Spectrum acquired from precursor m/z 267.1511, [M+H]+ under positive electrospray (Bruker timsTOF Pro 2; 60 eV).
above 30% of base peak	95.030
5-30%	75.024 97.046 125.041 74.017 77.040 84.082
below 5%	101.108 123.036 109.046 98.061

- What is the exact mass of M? 266.1431
- Any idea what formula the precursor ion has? C14H20FN2O2+
- Fragment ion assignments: 125.041 C7H6FO+; 101.108 C5H13N2+; 97.046 C6H6F+; 95.030 C6H4F+; 84.082 C5H10N+
- What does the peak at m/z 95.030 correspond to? C6H4F+
- Which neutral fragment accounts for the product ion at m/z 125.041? C7H14N2O
- What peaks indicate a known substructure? 109.046 = fluorobenzyl
- Composition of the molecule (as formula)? C14H19FN2O2
- how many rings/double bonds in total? 6
- Substructure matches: amide; secondary amine; benzene ring; piperazine; aryl fluoride
- Please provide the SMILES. CC1CN(C(=O)CCOc2ccc(F)cc2)CCN1
